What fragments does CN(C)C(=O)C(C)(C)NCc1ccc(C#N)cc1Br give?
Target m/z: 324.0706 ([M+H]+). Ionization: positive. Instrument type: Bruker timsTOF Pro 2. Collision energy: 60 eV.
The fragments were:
```
86.097, 2 = C5H12N+
88.031, 6
114.034, 26 = C8H4N+
115.042, 100 = C8H5N+
166.950, 4 = C7H4Br+
193.960, 69 = C8H5BrN+
```
Ion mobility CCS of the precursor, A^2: 168.8
